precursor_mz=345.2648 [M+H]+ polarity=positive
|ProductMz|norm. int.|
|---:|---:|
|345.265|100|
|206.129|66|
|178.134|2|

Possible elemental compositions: C20H32N4O (-0.3 ppm), C20H40S2 (+1.1 ppm), C15H32F4N4 (+3.5 ppm), C17H33FN4O2 (-3.6 ppm); 7 CHNOPSFCl formulas within 5 ppm. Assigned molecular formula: C20H32N4O. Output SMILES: CN1CCC(C(=O)NCC2CCC3(CC2)CC3)C(c2ccnn2C)C1. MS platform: Orbitrap ID-X. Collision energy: NCE 20%.
